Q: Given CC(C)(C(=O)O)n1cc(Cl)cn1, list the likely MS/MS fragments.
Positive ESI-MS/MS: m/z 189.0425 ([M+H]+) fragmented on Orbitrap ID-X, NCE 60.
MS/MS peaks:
STRONG: 103.005 [C3H4ClN2+]. MEDIUM: 75.995,59.049 [C3H7O+]. WEAK: 42.034,45.033 [C2H5O+],143.037 [C6H8ClN2+],41.038 [C3H5+],48.984.
